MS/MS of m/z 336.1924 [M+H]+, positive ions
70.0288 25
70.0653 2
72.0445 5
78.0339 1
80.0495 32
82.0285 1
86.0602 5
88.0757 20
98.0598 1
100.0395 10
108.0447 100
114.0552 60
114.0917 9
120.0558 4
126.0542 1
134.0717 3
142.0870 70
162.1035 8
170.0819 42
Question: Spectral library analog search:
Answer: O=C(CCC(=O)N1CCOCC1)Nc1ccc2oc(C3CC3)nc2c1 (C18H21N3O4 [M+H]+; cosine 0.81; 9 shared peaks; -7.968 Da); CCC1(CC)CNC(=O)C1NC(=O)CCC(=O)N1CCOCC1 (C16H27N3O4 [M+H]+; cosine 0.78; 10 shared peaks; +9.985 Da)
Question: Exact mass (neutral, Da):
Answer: 335.1845
Question: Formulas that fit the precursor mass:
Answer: C10H25N9O2S (-0.2 ppm), C17H31ClFNS (+0.4 ppm), C17H25N3O4 (+1.8 ppm), C16H30ClNO4 (-3.6 ppm); 27 CHNOPSFCl formulas within 10 ppm
Question: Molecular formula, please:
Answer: C17H25N3O4
Question: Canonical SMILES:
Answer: CC(C)Oc1ccc(CNC(=O)CCC(=O)N2CCOCC2)cn1
Question: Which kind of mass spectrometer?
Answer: Bruker timsTOF Pro 2
Question: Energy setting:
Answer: 60 eV
Question: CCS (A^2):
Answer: 182.9
